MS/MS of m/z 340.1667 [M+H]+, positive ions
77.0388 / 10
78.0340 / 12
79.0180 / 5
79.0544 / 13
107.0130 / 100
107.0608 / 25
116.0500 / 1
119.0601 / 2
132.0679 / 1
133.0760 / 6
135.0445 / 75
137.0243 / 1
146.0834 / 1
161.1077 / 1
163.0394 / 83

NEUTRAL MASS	339.1583
FORMULA	C19H21N3O3
FRAGMENTS	163.0394 C9H7O3+; 135.0445 C8H7O2+; 133.0760 C8H9N2+; 107.0608 C6H7N2+; 107.0130 C6H3O2+; 79.0544 C6H7+; 78.0340 C5H4N+; 77.0388 C6H5+
SMILES	O=C(NC1CCN(c2ccccn2)CC1)c1ccc2c(c1)OCCO2
INSTRUMENT	Bruker timsTOF Pro 2
COLLISION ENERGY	60 eV
CCS	183.6
